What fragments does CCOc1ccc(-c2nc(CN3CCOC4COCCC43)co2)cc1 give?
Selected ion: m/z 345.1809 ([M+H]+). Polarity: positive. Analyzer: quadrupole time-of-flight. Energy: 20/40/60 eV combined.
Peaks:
| m/z | rel. int. | ion |
|---|---|---|
| 91.055 | 304 | C7H7+ |
| 119.049 | 506 | C8H7O+ |
| 146.060 | 87 | C9H8NO+ |
| 147.081 | 999 |  |
| 174.092 | 169 | C11H12NO+ |
| 202.087 | 622 | C12H12NO2+ |
| 345.182 | 675 | C19H25N2O4+ |
CCS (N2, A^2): 189.2
